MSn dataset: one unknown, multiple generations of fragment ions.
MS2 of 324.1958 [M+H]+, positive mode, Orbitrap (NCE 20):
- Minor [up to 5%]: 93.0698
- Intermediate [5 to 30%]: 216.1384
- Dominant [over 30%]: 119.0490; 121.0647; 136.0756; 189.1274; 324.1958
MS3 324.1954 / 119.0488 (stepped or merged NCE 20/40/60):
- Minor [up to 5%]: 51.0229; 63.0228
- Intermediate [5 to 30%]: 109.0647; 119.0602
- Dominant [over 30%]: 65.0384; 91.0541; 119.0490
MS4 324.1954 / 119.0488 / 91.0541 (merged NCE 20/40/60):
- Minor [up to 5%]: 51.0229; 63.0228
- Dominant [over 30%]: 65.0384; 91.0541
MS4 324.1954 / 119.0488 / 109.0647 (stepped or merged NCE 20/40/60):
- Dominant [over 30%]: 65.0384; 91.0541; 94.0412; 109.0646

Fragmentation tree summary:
C21H26NO2+, minus C13H19NO gives C8H7O+, minus CO gives C7H7+
Question: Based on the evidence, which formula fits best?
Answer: C21H25NO2
Question: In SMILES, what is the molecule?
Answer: COc1ccc(C2(CNC(=O)c3ccc(C)cc3)CCCC2)cc1
